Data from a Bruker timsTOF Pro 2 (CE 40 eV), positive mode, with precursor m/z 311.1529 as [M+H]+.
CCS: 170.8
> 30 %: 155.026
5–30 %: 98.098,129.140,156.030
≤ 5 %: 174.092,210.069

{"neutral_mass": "310.1448", "fragments": "155.026 C8H8ClO+, 129.140 C7H17N2+, 98.098 C6H12N+", "formula": "C16H23ClN2O2", "groups": "amide; methoxy; secondary amine; benzene ring; piperidine; aryl chloride", "smiles": "CNCC1CCCN(C(=O)Cc2ccc(OC)cc2Cl)C1"}
